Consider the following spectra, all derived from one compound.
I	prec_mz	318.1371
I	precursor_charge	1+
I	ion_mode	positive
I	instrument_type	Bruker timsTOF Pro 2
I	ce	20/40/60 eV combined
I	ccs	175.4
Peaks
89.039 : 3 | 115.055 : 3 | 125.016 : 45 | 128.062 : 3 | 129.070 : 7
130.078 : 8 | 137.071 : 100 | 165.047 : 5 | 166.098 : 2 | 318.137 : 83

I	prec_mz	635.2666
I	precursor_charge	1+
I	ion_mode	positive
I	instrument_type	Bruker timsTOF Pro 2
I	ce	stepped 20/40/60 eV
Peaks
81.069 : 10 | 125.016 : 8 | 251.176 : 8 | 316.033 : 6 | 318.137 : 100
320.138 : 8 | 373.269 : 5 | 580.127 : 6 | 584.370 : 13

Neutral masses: 317.1298 from 318.1371 as [M+H]+, 317.1297 from 635.2666 as [2M+H]+.
What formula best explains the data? C17H20ClN3O. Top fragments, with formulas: from the [2M+H]+ precursor, 318.137 C17H21ClN3O+; 125.016 C7H6Cl+. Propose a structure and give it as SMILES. Cc1nn(C)c(C)c1C(=O)N1CC(Cc2ccccc2Cl)C1. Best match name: 4-{3-[(2-chlorophenyl)methyl]azetidine-1-carbonyl}-1,3,5-trimethyl-1H-pyrazole.
